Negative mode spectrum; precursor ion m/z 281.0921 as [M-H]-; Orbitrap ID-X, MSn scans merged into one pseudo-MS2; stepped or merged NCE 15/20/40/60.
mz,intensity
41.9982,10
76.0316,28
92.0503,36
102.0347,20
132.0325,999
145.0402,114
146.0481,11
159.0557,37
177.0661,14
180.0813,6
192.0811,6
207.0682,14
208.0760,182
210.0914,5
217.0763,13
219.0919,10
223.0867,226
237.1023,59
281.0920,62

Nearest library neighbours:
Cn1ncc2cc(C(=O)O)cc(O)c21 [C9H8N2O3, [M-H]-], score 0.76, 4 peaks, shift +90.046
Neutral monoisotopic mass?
282.1004
Anyone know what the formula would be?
C16H14N2O3
Superclass/class:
Indazoles
Proper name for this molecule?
bendazac
Molecular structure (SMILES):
O=C(O)COc1nn(Cc2ccccc2)c2ccccc12
